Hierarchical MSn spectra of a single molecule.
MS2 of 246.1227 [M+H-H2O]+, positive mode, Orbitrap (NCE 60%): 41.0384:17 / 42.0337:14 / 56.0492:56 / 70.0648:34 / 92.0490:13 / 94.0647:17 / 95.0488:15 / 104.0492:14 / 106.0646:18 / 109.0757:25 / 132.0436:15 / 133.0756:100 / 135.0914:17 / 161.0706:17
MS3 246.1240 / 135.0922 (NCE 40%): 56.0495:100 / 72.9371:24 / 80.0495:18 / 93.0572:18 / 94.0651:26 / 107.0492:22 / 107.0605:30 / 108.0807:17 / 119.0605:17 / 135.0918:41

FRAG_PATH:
C13H16N3O2+, minus C5H5NO2 gives C8H11N2+
Proposed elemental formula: C13H17N3O3. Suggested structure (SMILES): Cc1c(C2C(C(=O)O)CC(=O)N2C2CC2)cnn1C.
